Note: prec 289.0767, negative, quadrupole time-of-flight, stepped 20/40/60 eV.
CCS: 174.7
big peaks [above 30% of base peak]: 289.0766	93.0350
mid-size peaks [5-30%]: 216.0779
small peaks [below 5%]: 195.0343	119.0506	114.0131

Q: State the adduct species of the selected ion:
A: [M-H]-
Q: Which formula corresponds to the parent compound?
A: C13H14N4O2S
Q: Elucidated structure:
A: Cc1nnc(NC(=O)N2CC(Oc3ccccc3)C2)s1
